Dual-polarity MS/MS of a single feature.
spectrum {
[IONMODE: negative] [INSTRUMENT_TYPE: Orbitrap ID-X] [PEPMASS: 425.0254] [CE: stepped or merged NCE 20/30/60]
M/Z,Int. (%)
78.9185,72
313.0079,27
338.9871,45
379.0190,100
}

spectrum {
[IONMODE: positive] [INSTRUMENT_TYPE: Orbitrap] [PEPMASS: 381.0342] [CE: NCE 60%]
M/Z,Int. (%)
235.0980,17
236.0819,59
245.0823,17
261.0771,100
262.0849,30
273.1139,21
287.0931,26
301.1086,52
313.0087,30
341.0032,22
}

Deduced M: 380.0272 from 425.0254 as [M+HCOO]-; 380.0269 from 381.0342 as [M+H]+.
formula	C18H13BrN4O
fragments	from the [M+HCOO]- precursor, 379.0190 C18H12BrN4O-, 338.9871 C15H8BrN4O-, 313.0079 C14H10BrN4-, 78.9185 Br-
class	Diazanaphthalenes / Benzodiazines
smiles	N(C(=O)C#CC)c1ccc2ncnc(Nc3cccc(Br)c3)c2c1
